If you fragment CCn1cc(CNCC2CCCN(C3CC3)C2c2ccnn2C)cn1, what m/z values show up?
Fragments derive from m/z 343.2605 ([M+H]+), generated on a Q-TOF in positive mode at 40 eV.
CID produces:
	81.0457 Th, 0.20 [C4H5N2+]
	95.0614 Th, 0.09 [C5H7N2+]
	109.0769 Th, 1.00 [C6H9N2+]
	110.0974 Th, 0.03 [C7H12N+]
	135.0923 Th, 0.03 [C8H11N2+]
	138.1035 Th, 0.08 [C7H12N3+]
	149.1081 Th, 0.29 [C9H13N2+]
	206.1659 Th, 0.10 [C12H20N3+]
